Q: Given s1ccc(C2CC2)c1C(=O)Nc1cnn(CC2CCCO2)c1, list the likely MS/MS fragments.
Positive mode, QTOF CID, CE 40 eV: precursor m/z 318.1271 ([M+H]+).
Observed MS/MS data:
67.055  3 (C5H7+)
79.055  6
85.066  9 (C5H9O+)
97.011  5 (C5H5S+)
123.027  100 (C7H7S+)
125.042  4 (C7H9S+)
151.022  72 (C8H7OS+)
203.028  3 (C10H7N2OS+)
204.024  4 (C9H6N3OS+)
205.031  11
217.037  2
218.042  2
234.070  16 (C11H12N3OS+)
246.071  2 (C12H12N3OS+)
318.128  2 (C16H20N3O2S+)
